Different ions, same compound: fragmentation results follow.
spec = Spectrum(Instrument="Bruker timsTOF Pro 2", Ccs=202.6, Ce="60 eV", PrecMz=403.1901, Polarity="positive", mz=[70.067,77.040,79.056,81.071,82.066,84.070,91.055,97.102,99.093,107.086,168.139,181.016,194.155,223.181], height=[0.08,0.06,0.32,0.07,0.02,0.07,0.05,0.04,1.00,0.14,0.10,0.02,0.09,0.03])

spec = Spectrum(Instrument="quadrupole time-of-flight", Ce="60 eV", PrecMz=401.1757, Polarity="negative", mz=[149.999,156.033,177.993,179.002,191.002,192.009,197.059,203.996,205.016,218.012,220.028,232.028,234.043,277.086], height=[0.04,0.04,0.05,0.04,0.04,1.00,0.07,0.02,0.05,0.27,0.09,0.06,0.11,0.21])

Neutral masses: 402.1828 from 403.1901 as [M+H]+, 402.1830 from 401.1757 as [M-H]-.
Q: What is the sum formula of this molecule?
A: C21H27ClN4O2
Q: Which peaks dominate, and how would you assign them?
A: from the [M-H]- precursor, 277.086 C13H14ClN4O-; 234.043 C11H9ClN3O-; 232.028 C11H7ClN3O-; 220.028 C10H7ClN3O-; 218.012 C10H5ClN3O-
Q: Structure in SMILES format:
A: O=C(CCC1CCCC1)N1CCN(Cc2nc3ccc(Cl)cc3c(=O)[nH]2)CC1
